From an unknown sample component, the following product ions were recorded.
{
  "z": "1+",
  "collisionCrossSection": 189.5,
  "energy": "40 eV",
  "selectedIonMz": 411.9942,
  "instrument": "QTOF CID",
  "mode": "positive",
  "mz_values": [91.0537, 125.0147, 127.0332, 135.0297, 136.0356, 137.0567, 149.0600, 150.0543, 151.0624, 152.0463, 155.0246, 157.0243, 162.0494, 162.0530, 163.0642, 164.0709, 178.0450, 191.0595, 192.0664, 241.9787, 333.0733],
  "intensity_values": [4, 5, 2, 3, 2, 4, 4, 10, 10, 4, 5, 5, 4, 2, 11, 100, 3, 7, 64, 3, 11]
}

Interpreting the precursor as [M+H]+ gives M = 411.9942 - 1.0073, i.e. 410.9869 Da.
Allowing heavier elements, C17H15BrClNO4 fits at -0.9 ppm (RDBE 10).
Product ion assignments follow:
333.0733 C17H16ClNO4+, loss of a bromine radical (Br)
192.0664 C10H10NO3+, loss of C7H6BrClO
164.0709 C9H10NO2+, loss of C8H6BrClO2
163.0642 C9H9NO2+, loss of C8H7BrClO2
155.0246 C8H8ClO+, loss of C9H8BrNO3
151.0624 C8H9NO2+, loss of C9H7BrClO2
150.0543 C8H8NO2+, loss of C9H8BrClO2
149.0600 C9H9O2+, loss of C8H7BrClNO2
125.0147 C7H6Cl+, loss of C10H10BrNO4; chlorobenzyl
Candidate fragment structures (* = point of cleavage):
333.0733 *c1cc2c(cc1NC(=O)COc1ccc(Cl)c(C)c1)OCCO2
192.0664 *CC(=O)Nc1cc2c(cc1*)OCCO2
164.0709 *NC(=O)COc1ccc(*)c(C)c1
163.0642 *NC(=O)COc1ccc(*)c(C)c1
Hence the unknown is Cc1cc(OCC(=O)Nc2cc3c(cc2Br)OCCO3)ccc1Cl, corresponding to C17H15BrClNO4.
